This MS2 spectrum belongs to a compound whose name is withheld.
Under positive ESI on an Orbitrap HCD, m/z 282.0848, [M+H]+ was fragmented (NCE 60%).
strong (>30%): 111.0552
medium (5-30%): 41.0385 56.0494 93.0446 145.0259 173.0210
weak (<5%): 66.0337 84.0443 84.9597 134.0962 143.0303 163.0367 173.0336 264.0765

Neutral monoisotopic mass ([M+H]+): 282.0848 - 1.0073 = 281.0775 Da
formula_candidates=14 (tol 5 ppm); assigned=C13H10F3N3O; error=-0.3 ppm; rdbe=9
Fragment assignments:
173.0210 C8H4F3O+, loss of C5H7N3
145.0259 C7H4F3+, loss of C6H7N3O
93.0446 C5H5N2+, loss of C8H6F3NO
Give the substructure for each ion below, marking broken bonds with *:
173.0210 *C(=O)c1ccc(C(F)(F)F)cc1
145.0259 *c1ccc(C(F)(F)F)cc1
93.0446 *c1ccc(N)cn1
Here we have TFAP, C13H10F3N3O, whose SMILES is Nc1ccc(NC(=O)c2ccc(C(F)(F)F)cc2)nc1.
Which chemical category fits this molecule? Benzenoids > Benzene and substituted derivatives > Trifluoromethylbenzenes
